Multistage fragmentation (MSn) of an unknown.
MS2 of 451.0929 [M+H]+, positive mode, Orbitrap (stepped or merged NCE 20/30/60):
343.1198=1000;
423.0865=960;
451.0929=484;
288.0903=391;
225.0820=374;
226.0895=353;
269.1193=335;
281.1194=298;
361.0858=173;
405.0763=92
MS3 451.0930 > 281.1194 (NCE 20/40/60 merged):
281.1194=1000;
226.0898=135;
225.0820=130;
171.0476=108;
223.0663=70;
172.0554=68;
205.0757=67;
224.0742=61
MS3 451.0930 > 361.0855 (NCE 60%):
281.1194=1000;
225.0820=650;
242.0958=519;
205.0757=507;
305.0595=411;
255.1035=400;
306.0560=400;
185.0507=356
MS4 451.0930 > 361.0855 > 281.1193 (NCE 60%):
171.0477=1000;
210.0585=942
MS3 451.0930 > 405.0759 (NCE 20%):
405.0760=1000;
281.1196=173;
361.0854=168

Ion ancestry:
C17H17FN6O6P+ -(H2N2O)-> C17H15FN4O5P+
FORMULA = C17H16FN6O6P
CLASS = Organoheterocyclic compounds > Pyridines and derivatives > Phenylpyridines
SMILES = OP(=O)(O)OCC1CN(c2ccc(-c3ccc(-c4nnn(C)n4)nc3)c(F)c2)C(=O)O1
NAME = Tedizolid phosphate
